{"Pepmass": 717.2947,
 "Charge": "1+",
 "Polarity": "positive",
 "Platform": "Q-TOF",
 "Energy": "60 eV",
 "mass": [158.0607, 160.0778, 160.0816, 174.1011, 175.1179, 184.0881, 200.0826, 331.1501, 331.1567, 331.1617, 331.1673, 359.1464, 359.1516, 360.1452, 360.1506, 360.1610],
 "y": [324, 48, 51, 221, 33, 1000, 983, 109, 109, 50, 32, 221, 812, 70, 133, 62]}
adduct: [2M+H]+
formula: C21H18N4O2
precursor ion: C42H37N8O4+
fragments: 359.1516 C21H19N4O2+, 200.0826 C11H10N3O+, 184.0881 C11H10N3+
smiles: Cc1ccc(-c2cc(C(=O)Nc3cccc(-c4nccn4C)c3)on2)cc1
